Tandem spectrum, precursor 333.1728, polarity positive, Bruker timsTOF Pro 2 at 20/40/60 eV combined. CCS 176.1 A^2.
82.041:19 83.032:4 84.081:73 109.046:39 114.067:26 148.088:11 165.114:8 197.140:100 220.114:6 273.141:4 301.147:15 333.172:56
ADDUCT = [M+H]+
FORMULA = C17H21FN4O2
PRECURSOR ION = C17H22FN4O2+
FRAGMENTS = 301.147 C16H18FN4O+; 220.114 C13H15FNO+; 114.067 C4H8N3O+; 109.046 C7H6F+; 84.081 C5H10N+
NEUTRAL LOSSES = CH4O (methanol) to 301.147
DIAGNOSTIC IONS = 109.046 = fluorobenzyl; 84.081 = tetrahydropyridinium (piperidine type)
NAME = 2-(2-fluorophenyl)-1-{2-[3-(methoxymethyl)-1H-1,2,4-triazol-5-yl]piperidin-1-yl}ethan-1-one
SMILES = COCc1n[nH]c(C2CCCCN2C(=O)Cc2ccccc2F)n1
